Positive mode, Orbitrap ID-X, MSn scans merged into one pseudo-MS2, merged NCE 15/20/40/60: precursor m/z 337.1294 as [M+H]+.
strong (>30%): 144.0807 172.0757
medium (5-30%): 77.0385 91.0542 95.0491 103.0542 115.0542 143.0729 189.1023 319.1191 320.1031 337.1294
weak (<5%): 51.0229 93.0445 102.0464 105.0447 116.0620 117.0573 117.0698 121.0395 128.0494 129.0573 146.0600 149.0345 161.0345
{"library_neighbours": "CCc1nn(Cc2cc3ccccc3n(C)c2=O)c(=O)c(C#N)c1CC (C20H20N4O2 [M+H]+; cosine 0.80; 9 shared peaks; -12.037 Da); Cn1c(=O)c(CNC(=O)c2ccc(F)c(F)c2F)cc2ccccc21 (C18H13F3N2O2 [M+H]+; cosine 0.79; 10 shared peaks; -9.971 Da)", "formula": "C18H16N4O3", "precursor_ion": "C18H17N4O3+", "rdbe": "13", "smiles": "Cn1c(=O)c(CNC(=O)c2cccnc2C(N)=O)cc2ccccc21"}
